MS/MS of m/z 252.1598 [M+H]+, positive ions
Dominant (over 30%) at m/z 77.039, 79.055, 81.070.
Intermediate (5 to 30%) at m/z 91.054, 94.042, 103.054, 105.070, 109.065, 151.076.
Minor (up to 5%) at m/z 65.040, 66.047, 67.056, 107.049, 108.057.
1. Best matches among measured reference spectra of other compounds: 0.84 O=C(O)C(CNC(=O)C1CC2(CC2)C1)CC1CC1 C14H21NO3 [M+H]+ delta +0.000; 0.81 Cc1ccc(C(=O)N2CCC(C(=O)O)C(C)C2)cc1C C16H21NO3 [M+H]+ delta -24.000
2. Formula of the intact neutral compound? C14H21NO3
3. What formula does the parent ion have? C14H22NO3+
4. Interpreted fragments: 151.076 C9H11O2+, 109.065 C7H9O+, 105.070 C8H9+, 103.054 C8H7+, 94.042 C6H6O+, 81.070 C6H9+, 79.055 C6H7+, 77.039 C6H5+
5. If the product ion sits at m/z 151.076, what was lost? C5H11NO
6. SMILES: Cc1oc(C(C)C)cc1C(=O)NCC1CCCO1
7. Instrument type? Bruker timsTOF Pro 2
8. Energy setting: 60 eV
9. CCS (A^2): 163.6
